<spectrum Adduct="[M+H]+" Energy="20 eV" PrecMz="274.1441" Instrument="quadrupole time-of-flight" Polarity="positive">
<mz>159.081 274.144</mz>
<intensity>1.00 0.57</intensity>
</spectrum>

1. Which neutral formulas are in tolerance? C16H19NO3 (+1.2 ppm), C11H22F3NOS (-2.2 ppm), C13H20FNO4 (-3.0 ppm), C11H20ClN5O (+4.3 ppm), C9H16FN7O2 (+6.9 ppm); 13 CHNOPSFCl formulas within 10 ppm
2. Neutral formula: C16H19NO3
3. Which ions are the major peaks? 159.081 C11H11O+
4. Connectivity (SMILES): O=C(O)C1CCN(C(=O)c2ccc3c(c2)CCCC3)C1
5. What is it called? 1-(5,6,7,8-tetrahydronaphthalene-2-carbonyl)pyrrolidine-3-carboxylic acid
